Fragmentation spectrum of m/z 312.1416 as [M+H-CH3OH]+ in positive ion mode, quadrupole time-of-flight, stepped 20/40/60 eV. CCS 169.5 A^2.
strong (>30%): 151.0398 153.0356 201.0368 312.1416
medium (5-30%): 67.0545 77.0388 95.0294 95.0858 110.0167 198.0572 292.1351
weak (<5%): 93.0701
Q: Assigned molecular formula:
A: C17H23F2NO4
Q: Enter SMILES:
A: COc1ccc(C(=O)NCC2(OC)CCCCC2)c(OC(F)F)c1
Q: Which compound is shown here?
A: 2-(difluoromethoxy)-4-methoxy-N-[(1-methoxycyclohexyl)methyl]benzamide
